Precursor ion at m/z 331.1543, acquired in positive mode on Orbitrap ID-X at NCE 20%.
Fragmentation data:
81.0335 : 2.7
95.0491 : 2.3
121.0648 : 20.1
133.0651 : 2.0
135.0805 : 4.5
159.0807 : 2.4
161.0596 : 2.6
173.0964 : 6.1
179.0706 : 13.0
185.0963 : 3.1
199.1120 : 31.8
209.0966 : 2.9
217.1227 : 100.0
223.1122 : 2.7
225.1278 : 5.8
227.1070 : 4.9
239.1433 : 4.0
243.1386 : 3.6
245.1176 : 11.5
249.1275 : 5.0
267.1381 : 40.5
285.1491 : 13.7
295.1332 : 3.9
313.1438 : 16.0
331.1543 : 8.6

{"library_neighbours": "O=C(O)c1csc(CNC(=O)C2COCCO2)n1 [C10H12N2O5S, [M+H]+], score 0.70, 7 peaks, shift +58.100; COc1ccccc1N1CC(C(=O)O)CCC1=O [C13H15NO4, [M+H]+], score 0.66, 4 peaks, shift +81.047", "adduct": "[M+H]+", "candidate_formulas": "C15H18F4N4 (+0.8 ppm), C19H22O5 (+0.9 ppm), C9H20F2N6O5 (+2.1 ppm); 25 CHNOPSFCl formulas within 5 ppm", "formula": "C19H22O5", "fragments": "313.1438 C19H21O4+, 267.1381 C18H19O2+, 217.1227 C14H17O2+, 199.1120 C14H15O+, 121.0648 C8H9O+", "neutral_losses": "H2O (water) to 313.1438", "rdbe": "9", "class": "Prenol lipids / Terpene lactones", "np_class": "Terpenoids / Diterpenoids / Colensane and Clerodane diterpenoids", "smiles": "CC1=CC(=O)CC2C1(O)CCC(C)C21CC(c2ccoc2)OC1=O", "name": "5'-(furan-3-yl)-4a-hydroxy-4,7-dimethylspiro[5,6,7,8a-tetrahydro-1H-naphthalene-8,3'-oxolane]-2,2'-dione"}
